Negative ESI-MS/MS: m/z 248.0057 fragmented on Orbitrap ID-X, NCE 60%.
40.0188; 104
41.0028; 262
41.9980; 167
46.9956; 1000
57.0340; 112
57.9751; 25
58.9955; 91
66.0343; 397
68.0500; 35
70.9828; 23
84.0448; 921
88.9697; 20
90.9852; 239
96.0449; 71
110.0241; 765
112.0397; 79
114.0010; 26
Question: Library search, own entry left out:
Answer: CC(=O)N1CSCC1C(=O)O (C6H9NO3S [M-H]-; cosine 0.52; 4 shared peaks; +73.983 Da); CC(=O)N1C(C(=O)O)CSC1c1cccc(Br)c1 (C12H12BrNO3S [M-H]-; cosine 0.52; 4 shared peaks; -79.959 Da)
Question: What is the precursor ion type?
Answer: [M-H]-
Question: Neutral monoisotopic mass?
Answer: 249.0129
Question: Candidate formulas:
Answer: C8H11NO4S2 (+0.1 ppm), C6H11ClF2NO3P (-1.4 ppm), C8H9ClFN3OS (-3.7 ppm); 15 CHNOPSFCl formulas within 5 ppm
Question: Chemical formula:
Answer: C8H11NO4S2
Question: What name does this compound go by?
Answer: Erdosteine
Question: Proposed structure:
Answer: O=C(O)CSCC(=O)NC1CCSC1=O
